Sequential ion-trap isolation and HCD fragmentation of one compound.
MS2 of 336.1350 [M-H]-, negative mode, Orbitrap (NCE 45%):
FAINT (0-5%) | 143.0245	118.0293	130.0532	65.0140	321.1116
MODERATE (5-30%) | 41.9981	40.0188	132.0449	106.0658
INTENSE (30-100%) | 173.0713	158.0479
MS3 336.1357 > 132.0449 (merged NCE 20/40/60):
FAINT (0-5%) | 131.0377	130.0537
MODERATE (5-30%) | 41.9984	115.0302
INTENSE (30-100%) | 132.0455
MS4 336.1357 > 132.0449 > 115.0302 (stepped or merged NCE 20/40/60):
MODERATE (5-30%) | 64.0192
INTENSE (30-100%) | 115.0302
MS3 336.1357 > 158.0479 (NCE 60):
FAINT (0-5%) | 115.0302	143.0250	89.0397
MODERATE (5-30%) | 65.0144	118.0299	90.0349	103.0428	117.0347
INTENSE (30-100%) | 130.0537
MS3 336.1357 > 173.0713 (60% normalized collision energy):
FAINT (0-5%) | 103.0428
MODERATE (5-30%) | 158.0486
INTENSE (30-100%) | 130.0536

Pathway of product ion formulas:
C19H18N3O3- -(C11H12N2O2)-> C8H6NO-
C19H18N3O3- -(C10H12NO2)-> C9H6N2O-
C19H18N3O3- -(C9H9NO2)-> C10H9N2O-
{"formula": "C19H19N3O3", "smiles": "COc1cccc(-c2cc(C(=O)Nc3cc(CO)ccc3C)[nH]n2)c1"}
